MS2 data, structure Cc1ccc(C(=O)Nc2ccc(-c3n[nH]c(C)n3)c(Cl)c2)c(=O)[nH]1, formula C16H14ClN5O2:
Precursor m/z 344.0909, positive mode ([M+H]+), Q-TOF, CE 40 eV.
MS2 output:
80.0493 [3] = C5H6N+;
108.0447 [10] = C6H6NO+;
136.0399 [100] = C7H6NO2+;
141.0220 [2];
168.0329 [3];
174.0904 [7];
209.0597 [98];
326.0804 [2] = C16H13ClN5O+
